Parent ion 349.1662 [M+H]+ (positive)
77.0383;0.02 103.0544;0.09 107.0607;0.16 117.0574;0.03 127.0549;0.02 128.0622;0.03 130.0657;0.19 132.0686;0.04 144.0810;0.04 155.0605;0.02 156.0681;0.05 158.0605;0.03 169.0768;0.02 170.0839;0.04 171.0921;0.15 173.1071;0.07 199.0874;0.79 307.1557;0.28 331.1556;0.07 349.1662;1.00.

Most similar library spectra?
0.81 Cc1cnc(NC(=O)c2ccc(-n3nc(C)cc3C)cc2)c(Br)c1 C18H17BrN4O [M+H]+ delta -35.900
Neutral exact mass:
348.1586
Possible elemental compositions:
C20H20N4O2 (+0.9 ppm), C11H27Cl2FN6O (-5.2 ppm), C9H22F2N6O6 (+5.8 ppm); 62 CHNOPSFCl formulas within 10 ppm
Neutral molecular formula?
C20H20N4O2
What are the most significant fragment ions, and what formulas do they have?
307.1557 C18H19N4O+, 199.0874 C12H11N2O+, 107.0607 C6H7N2+
Best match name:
4-(3,5-dimethyl-1H-pyrazol-1-yl)-N-(4-acetamidophenyl)benzamide
Give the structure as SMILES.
CC(=O)Nc1ccc(NC(=O)c2ccc(-n3nc(C)cc3C)cc2)cc1
Instrument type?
Bruker timsTOF Pro 2
Collision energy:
stepped 20/40/60 eV
Collision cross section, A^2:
178.2
